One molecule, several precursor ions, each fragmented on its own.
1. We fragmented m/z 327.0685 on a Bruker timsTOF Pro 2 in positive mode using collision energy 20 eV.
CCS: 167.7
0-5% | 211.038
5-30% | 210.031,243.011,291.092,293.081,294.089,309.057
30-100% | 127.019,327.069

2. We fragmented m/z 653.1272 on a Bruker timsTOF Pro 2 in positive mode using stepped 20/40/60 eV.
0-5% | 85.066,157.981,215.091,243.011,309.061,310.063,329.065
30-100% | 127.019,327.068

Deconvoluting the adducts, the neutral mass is 326.0612 from 327.0685 as [M+H]+; 326.0600 from 653.1272 as [2M+H]+.
FORMULA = C13H15ClN4O2S
FRAGMENTS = from the [2M+H]+ precursor, 327.068 C13H16ClN4O2S+, 85.066 C5H9O+
SMILES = O=c1[nH]nc(SCc2ccncc2Cl)n1CC1CCCO1
